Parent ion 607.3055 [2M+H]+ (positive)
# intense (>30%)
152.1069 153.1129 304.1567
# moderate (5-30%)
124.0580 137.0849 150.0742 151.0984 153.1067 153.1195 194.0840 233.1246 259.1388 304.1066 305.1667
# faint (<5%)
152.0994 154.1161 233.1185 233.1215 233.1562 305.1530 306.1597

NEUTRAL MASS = 303.1495
FORMULA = C15H18FN5O
SMILES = C1Cn2c(CC)nnc2CN1C(C(N)=O)c1ccc(F)cc1
INSTRUMENT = Bruker timsTOF Pro 2
COLLISION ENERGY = 60 eV
CCS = 245.7
